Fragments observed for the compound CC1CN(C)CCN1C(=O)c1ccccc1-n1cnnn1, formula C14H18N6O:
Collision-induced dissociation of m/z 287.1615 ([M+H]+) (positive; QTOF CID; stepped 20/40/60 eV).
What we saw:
**large (>30%)** 90.034 [C6H4N+], 145.041
**medium (5-30%)** 115.123 [C6H15N2+], 117.046, 188.083, 202.098
**small (<5%)** 98.097 [C6H12N+], 141.103 [C7H13N2O+], 147.057, 228.114, 259.156, 287.162 [C14H19N6O+]
CCS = 160.2
